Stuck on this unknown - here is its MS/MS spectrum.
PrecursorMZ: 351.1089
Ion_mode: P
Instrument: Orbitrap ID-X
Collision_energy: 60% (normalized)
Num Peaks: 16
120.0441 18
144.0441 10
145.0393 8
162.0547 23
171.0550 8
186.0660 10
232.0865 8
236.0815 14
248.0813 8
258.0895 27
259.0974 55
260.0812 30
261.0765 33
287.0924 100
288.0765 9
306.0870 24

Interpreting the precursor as [M+H]+ gives M = 351.1089 - 1.0073, i.e. 350.1016 Da.
Got 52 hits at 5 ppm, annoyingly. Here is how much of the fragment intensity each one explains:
C18H14N4O4 +0.3 ppm, 100%
C10H15F5N4O4 +0.8 ppm, 80%
C10H18N6O6S +2.2 ppm, 91%
C18H14N4O4 was retained as the molecular formula: +0.3 ppm, RDBE 14, best fragment agreement.
Explained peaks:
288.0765 C17H10N3O2+, loss of CH5NO2
287.0924 C17H11N4O+, loss of CH4O3
259.0974 C16H11N4+, loss of C2H4O4
186.0660 C10H8N3O+, loss of C8H7NO3
120.0441 C7H6NO+, loss of C11H9N3O3
Substructure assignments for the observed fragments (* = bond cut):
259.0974 *c1cccc(Nc2nccc(Nc3ccccc3*)n2)c1
Thus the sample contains Bisanilinopyrimidine, 3q (C18H14N4O4), drawn as O=C(O)c1cccc(Nc2nccc(Nc3ccccc3C(=O)O)n2)c1.
Chemical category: Benzenoids > Benzene and substituted derivatives > Benzoic acids and derivatives
